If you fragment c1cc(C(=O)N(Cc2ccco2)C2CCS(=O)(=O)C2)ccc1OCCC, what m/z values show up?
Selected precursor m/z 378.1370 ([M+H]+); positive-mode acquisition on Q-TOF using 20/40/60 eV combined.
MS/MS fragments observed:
strong (>30%): 163.076 121.029 81.034
weak (<5%): 93.034
